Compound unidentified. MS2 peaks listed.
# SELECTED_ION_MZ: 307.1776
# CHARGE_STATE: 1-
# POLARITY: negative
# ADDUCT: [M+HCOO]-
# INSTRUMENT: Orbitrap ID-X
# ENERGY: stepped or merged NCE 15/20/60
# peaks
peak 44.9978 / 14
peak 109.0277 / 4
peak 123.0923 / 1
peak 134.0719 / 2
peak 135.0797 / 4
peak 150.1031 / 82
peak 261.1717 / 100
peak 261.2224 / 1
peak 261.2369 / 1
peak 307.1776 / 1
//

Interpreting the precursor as [M+HCOO]- gives M = 307.1776 - 44.9982, i.e. 262.1794 Da.
The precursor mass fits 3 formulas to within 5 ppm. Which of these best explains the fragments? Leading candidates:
C14H22N4O +0.1 ppm, 99%
C14H30S2 +1.9 ppm, 7%
C11H23FN4O2 -4.2 ppm, 55%
Looks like C14H22N4O is the answer: fragments fit, +0.1 ppm, RDBE 6.
Given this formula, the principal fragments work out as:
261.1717 C14H21N4O-, loss of formic acid from the adduct (CH2O2)
150.1031 C8H12N3-, loss of C7H11NO3
135.0797 C7H9N3-, loss of C8H14NO3
Portions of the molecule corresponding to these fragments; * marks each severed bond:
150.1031 *Nc1cnc(C(C)(C)C)nc1
Assigned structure CC1CC(NC(=O)Nc2cnc(C(C)(C)C)nc2)C1; molecular formula C14H22N4O.
